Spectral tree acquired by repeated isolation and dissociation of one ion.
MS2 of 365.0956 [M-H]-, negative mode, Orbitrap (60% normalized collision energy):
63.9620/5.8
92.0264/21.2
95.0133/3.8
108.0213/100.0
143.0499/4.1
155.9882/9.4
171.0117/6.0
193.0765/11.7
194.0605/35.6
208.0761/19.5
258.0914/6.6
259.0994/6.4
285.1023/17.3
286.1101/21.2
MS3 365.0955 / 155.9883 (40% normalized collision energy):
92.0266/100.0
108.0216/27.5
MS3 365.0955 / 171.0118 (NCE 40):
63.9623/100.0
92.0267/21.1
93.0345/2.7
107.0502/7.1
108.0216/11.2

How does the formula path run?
C20H17N2O3S-, minus C14H13N2 gives C6H4O3S-
C20H17N2O3S-, minus C13H10N2 gives C7H7O3S-
Q: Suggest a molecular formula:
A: C20H18N2O3S
Q: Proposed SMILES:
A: c1cnccc1C=Cc1ccccc1NS(=O)(=O)c1ccc(OC)cc1
